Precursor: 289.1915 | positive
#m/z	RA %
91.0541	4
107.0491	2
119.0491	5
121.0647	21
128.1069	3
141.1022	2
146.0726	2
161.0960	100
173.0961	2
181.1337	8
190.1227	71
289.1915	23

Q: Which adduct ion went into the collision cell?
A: [M+H]+
Q: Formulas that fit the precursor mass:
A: C17H24N2O2 (+1.5 ppm), C14H25FN2O3 (-2.4 ppm), C7H22F2N8O2 (+2.9 ppm); 7 CHNOPSFCl formulas within 5 ppm
Q: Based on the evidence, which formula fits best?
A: C17H24N2O2
Q: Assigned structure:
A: COc1ccccc1C1CCCN1CC(=O)NCC1CC1
Q: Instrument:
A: Orbitrap ID-X
Q: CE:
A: NCE 30
